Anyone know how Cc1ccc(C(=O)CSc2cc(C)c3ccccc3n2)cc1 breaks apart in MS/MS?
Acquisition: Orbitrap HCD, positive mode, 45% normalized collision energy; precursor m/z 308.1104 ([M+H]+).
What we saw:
strong (>30%): 105.0694 119.0486
medium (5-30%): 175.0447 176.0526 188.0524 189.0605 290.0995 308.1100
